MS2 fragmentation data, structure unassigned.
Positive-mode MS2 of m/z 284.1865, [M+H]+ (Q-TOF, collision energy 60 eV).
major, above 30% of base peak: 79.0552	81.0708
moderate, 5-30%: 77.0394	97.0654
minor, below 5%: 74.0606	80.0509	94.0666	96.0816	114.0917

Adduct [M+H]+ -> M = 284.1865 - 1.0073 = 283.1792 Da
Accurate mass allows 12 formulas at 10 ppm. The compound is C15H25NO4 (+3.1 ppm, 4 rings plus double bonds).
Explaining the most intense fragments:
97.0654 C6H9O+, loss of C9H17NO3
96.0816 C6H10N+, loss of C9H16O4
81.0708 C6H9+, loss of C9H17NO4
79.0552 C6H7+, loss of C9H19NO4
77.0394 C6H5+, loss of C9H21NO4
The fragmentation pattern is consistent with O=C(C1CCC(O)CC1)N1CCOC2(CCCOC2)C1, formula C15H25NO4.
